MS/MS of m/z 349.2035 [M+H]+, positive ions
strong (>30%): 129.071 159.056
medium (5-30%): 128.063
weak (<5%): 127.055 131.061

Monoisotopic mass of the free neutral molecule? 348.1950. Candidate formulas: C15H26F2N4O3 (-3.1 ppm), C21H24N4O (+3.5 ppm), C19H34Cl2O (-7.0 ppm), C15H29ClN4O3 (+9.8 ppm); 32 CHNOPSFCl formulas within 10 ppm. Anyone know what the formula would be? C21H24N4O. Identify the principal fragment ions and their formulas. 159.056 C9H7N2O+, 131.061 C8H7N2+, 129.071 C10H9+, 128.063 C10H8+, 127.055 C10H7+. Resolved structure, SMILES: Cc1nc2c(C(=O)NCC3(N(C)C)Cc4ccccc4C3)cccc2[nH]1. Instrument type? Bruker timsTOF Pro 2. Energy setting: 40 eV.
